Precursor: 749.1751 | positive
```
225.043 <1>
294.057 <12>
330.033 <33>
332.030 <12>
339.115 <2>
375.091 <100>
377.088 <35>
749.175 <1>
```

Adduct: [2M+H]+
Neutral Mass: 374.0833
Formula: C19H16ClFN2O3
Fragments: 375.091 C19H17ClFN2O3+; 330.033 C17H10ClFNO3+; 294.057 C17H9FNO3+
Groups: amide; benzene ring; furan; aryl fluoride; aryl chloride
Smiles: Cc1c(C(=O)Nc2cc(C(=O)N(C)C)ccc2Cl)oc2c(F)cccc12
Name: N-[2-chloro-5-(dimethylcarbamoyl)phenyl]-7-fluoro-3-methyl-1-benzofuran-2-carboxamide
Instrument: Bruker timsTOF Pro 2
Collision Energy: stepped 20/40/60 eV
Ccs: 252.2
